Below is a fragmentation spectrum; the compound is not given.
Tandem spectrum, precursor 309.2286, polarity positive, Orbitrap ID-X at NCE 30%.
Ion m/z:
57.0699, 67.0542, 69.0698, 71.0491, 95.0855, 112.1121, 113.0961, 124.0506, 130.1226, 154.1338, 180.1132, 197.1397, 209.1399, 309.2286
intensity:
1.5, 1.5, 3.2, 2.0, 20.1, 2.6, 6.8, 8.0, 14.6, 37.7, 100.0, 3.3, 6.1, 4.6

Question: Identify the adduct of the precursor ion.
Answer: [M+H]+
Question: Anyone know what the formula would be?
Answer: C16H28N4O2
Question: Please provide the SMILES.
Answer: CCCCn1ncc(NC(=O)NCC2CCOC(C)C2)c1C
